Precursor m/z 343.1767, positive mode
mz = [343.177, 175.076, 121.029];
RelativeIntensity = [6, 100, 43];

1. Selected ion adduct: [M+H]+
2. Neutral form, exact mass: 342.1692
3. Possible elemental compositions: C18H22N4O3 (+0.7 ppm), C12H28Cl2N6O (-2.2 ppm), C12H24F2N4O5 (-6.0 ppm), C18H22F4N2 (-7.3 ppm); 49 CHNOPSFCl formulas within 10 ppm
4. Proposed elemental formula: C18H22N4O3
5. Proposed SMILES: O=C(c1ccc(OCC2CC2)cc1)N1CCC(O)(Cn2ccnn2)C1
6. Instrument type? Bruker timsTOF Pro 2
7. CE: 20 eV
8. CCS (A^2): 187.9
